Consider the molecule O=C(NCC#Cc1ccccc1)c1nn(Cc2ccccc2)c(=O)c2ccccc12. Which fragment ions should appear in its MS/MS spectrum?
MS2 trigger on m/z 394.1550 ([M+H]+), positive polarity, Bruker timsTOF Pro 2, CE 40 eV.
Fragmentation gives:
STRONG: 91.0542 [C7H7+], 173.0352 [C9H5N2O2+], 263.0822 [C16H11N2O2+]. MEDIUM: 115.0545 [C9H7+], 130.0292 [C8H4NO+], 133.0652, 145.0401 [C8H5N2O+].
Ion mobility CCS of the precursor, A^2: 205.8
